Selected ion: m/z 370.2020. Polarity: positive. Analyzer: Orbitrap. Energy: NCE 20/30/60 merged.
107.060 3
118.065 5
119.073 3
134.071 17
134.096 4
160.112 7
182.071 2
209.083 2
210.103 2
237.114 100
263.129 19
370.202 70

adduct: [M+H]+
neutral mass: 369.1953
formula: C23H23N5
fragments: 263.129 C16H15N4+, 237.114 C14H13N4+, 160.112 C11H14N+
smiles: Cc1ccccc1N1CCN(c2nccn3nc(-c4ccccc4)cc23)CC1
name: 1-(2-METHYLPHENYL)-4-{2-PHENYLPYRAZOLO[1,5-A]PYRAZIN-4-YL}PIPERAZINE
